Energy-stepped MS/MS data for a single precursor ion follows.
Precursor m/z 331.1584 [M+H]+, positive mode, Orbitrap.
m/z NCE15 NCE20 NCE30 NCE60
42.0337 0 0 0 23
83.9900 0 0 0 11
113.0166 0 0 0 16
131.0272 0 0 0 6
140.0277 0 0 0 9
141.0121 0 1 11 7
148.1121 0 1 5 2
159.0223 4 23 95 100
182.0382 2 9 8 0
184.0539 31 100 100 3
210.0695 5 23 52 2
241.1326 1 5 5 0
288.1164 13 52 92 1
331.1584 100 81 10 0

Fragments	288.1164 C15H18N3OS+; 210.0695 C9H12N3OS+; 184.0539 C7H10N3OS+; 141.0121 C5H5N2OS+; 113.0166 C4H5N2S+; 83.9900 C3H2NS+; 42.0337 C2H4N+
Formula	C17H22N4OS
Smiles	CNc1nc(C(=O)N2CCN(c3cccc(C)c3C)CC2)cs1
